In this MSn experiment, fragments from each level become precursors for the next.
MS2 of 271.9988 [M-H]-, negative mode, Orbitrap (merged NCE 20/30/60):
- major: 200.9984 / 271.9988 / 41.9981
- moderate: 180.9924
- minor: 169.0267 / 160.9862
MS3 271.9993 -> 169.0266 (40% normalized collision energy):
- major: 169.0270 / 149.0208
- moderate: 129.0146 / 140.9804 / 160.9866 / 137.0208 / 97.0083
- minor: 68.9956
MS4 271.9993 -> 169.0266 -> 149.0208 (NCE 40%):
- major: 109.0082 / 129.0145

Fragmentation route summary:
C11H5F3NO2S- -(C2HNO2S)-> C9H4F3- -(FH)-> C9H3F2-
Write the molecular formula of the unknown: C11H6F3NO2S. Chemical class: Benzene and substituted derivatives / Trifluoromethylbenzenes. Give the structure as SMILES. O=C1NC(=O)C(=Cc2cccc(C(F)(F)F)c2)S1. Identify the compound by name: TCS-PIM-1-4a.
